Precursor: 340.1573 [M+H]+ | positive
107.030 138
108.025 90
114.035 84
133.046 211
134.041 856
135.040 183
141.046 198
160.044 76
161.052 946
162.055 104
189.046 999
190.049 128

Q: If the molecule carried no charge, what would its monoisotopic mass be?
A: 339.1495
Q: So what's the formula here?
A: C18H18FN5O
Q: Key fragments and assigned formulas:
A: 189.046 C10H6FN2O+; 161.052 C9H6FN2+; 134.041 C8H5FN+; 108.025 C6H3FN+; 107.030 C7H4F+
Q: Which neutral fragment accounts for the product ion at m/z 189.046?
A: C8H13N3
Q: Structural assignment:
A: O=C(c1ccc(-n2cccn2)c(F)c1)N1CCCC1Cn1cccn1
Q: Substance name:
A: 1-(2-fluoro-4-{2-[(1H-pyrazol-1-yl)methyl]pyrrolidine-1-carbonyl}phenyl)-1H-pyrazole
Q: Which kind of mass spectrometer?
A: Bruker timsTOF Pro 2
Q: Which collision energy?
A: 60 eV
Q: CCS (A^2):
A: 182.0
